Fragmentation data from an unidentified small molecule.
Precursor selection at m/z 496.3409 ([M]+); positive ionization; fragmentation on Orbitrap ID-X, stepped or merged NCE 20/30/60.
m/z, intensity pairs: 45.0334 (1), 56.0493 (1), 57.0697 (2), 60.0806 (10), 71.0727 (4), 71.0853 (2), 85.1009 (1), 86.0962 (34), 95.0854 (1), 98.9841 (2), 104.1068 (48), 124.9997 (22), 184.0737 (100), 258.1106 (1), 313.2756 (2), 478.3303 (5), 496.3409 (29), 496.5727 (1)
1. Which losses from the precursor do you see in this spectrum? H2O (water) to 478.3303
2. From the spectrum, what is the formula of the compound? C24H51NO7P+
3. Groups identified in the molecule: ester, alcohol, quaternary ammonium, phosphate, long alkyl chain
4. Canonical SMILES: CCCCCCCCCCCCCCCC(=O)OCC(O)COP(=O)(O)OCC[N+](C)(C)C
